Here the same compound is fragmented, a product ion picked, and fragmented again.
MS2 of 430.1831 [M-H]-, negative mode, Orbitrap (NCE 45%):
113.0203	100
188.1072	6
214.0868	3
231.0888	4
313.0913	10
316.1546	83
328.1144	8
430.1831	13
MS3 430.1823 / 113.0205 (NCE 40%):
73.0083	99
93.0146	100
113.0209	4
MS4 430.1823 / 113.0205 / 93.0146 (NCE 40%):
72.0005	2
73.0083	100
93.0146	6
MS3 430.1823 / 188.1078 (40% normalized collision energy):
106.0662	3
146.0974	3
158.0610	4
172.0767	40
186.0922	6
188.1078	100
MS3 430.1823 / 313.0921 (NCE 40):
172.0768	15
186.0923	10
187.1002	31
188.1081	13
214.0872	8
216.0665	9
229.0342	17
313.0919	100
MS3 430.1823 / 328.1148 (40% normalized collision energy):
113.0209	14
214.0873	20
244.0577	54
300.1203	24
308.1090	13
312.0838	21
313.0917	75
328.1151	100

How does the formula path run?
C24H26F2NO4-, minus C18H23NO4 gives C6H3F2-, minus FH gives C6H2F-
C24H26F2NO4-, minus C12H12F2O3 gives C12H14NO-
C24H26F2NO4-, minus C6H13O2 gives C18H13F2NO2-
FORMULA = C24H27F2NO4
SMILES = c1(F)ccc(C2C(C(=O)OCC3CCCO3)=C(C)NC3=C2C(=O)CC(C)(C)C3)cc1F
